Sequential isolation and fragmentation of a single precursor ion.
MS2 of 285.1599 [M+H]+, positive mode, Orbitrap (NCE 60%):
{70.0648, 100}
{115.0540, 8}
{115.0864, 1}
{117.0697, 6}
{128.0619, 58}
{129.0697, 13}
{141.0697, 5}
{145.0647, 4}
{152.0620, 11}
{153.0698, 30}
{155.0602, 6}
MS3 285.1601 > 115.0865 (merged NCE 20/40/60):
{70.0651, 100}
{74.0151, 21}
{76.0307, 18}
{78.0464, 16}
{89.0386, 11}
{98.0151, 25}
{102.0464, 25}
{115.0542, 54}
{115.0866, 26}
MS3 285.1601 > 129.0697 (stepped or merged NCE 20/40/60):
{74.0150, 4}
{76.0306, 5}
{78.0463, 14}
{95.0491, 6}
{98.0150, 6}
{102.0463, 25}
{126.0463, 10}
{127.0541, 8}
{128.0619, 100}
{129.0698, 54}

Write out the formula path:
C17H21N2O2+ -(C12H10O)-> C5H11N2O+
C17H21N2O2+ -(C7H12N2O2)-> C10H9+
1. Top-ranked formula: C17H20N2O2
2. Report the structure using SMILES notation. C#CCOC1Cc2ccccc2C1NC(=O)C1CCCN1
